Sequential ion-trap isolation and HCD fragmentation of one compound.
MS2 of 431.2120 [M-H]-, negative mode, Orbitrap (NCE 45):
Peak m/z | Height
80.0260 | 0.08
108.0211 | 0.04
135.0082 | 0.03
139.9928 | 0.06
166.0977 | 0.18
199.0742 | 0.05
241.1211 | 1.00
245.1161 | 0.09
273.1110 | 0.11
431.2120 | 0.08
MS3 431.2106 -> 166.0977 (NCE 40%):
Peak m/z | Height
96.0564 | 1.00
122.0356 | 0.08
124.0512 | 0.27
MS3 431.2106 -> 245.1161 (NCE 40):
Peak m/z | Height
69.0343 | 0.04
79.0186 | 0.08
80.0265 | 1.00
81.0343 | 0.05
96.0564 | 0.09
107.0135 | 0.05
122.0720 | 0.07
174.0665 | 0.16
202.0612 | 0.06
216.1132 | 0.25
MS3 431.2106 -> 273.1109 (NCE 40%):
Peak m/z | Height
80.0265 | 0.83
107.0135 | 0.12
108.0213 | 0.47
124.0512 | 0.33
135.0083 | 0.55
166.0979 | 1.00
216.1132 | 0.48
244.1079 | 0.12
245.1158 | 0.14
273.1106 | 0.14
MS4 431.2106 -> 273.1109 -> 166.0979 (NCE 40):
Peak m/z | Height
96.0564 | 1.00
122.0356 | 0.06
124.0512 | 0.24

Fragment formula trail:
C22H31N4O3S- -(C14H19NO2S)-> C8H12N3O-
1. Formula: C22H32N4O3S
2. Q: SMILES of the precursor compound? CCN(C1CCCCC1)S(=O)(=O)c1ccc(C(=O)Nc2cc(C)nn2C(C)C)cc1
